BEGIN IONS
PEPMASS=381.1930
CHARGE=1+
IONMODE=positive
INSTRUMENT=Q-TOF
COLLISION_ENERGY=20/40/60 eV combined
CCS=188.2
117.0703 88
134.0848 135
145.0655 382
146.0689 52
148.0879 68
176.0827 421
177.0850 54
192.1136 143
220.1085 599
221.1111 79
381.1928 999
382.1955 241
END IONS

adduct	[M+H]+
neutral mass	380.1848
formula	C21H24N4O3
rdbe	12
groups	urea; benzene ring; pyridine; morpholine; furan
smiles	CC(NC(=O)NCc1ccnc(N2CCOCC2)c1)c1cc2ccccc2o1
